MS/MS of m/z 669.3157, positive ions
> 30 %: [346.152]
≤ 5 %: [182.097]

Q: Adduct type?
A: [2M+Na]+
Q: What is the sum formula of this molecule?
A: C19H21N3O2
Q: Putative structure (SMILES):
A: Cc1ccc(C(NC(=O)C2CCCC(=O)N2)c2ccccn2)cc1
Q: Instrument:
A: Bruker timsTOF Pro 2
Q: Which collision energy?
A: 40 eV
Q: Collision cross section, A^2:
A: 250.2
